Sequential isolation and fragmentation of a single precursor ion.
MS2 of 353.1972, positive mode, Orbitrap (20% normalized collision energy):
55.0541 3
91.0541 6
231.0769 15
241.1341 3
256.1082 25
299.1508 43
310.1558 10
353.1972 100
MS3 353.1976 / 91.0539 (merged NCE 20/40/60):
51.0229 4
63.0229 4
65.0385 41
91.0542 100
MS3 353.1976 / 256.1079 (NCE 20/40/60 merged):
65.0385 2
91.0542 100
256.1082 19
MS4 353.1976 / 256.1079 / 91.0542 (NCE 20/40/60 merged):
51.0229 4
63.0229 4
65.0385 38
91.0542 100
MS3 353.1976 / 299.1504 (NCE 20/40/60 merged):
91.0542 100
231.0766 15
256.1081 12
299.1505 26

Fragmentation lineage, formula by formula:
C20H25N4O2+, minus C13H18N4O2 gives C7H7+
C20H25N4O2+, minus C6H11N gives C14H14N3O2+, minus C7H7N3O2 gives C7H7+
C20H25N4O2+, minus C4H6 gives C16H19N4O2+
adduct	[M+H]+
formula	C20H24N4O2
smiles	C1(CN2CCN(C(=O)c3cnc(OCc4ccccc4)cn3)CC2)CC1
